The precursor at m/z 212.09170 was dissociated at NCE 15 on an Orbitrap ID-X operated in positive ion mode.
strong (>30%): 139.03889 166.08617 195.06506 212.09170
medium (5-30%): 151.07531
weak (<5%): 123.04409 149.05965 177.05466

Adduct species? [M+H]+
Mass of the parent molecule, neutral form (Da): 211.0845
Can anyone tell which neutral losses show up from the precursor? H3N (ammonia) to 195.06506, CH2O2 (formic acid (or H2O + CO)) to 166.08617
From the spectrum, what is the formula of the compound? C10H13NO4
Name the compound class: Phenylpropanoids and polyketides / Phenylpropanoic acids
Functional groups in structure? carboxylic acid; phenol; primary amine; benzene ring
Any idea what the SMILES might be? CC(N)(Cc1ccc(O)c(O)c1)C(=O)O
Q: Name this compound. methyldopa
